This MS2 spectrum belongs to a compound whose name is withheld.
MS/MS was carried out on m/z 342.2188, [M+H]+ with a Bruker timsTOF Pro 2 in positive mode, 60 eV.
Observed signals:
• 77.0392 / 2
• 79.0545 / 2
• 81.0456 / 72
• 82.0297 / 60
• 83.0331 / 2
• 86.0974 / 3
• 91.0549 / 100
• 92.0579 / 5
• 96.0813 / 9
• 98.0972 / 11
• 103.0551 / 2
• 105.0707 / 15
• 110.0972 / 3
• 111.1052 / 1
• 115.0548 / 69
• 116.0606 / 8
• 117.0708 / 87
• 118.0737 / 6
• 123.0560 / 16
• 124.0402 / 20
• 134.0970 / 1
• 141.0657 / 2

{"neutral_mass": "341.2103", "precursor_ion": "C20H28N3O2+", "fragments": "124.0402 C6H6NO2+; 123.0560 C6H7N2O+; 117.0708 C9H9+; 115.0548 C9H7+; 105.0707 C8H9+; 91.0549 C7H7+; 82.0297 C4H4NO+; 81.0456 C4H5N2+", "diagnostic_ions": "91.0549 = benzyl/tropylium", "formula": "C20H27N3O2", "rdbe": "9", "groups": "amide, tertiary amine, benzene ring, piperidine", "smiles": "Cc1noc(C)c1C(=O)NC(Cc1ccccc1)CN1CCCCC1", "name": "3,5-dimethyl-N-[1-phenyl-3-(piperidin-1-yl)propan-2-yl]-1,2-oxazole-4-carboxamide"}
